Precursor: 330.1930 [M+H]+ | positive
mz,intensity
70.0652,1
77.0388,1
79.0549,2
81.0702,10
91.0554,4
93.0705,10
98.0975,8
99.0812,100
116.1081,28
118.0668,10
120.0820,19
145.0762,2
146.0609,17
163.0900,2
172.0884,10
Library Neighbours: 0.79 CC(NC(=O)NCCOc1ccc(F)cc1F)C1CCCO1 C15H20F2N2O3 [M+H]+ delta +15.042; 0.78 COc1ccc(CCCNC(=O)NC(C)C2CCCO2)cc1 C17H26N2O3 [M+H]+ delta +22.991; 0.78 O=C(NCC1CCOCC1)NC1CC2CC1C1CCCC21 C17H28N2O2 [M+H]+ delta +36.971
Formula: C17H23N5O2
Fragments: 172.0884 C10H10N3+; 146.0609 C9H8NO+; 120.0820 C8H10N+; 118.0668 C8H8N+; 116.1081 C6H14NO+; 99.0812 C6H11O+; 93.0705 C7H9+; 81.0702 C6H9+
Diagnostic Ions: 91.0554 = benzyl/tropylium
Smiles: CC(NC(=O)NCc1ccc(Cn2cncn2)cc1)C1CCCO1
Instrument: Bruker timsTOF Pro 2
Collision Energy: 40 eV
Ccs: 172.9
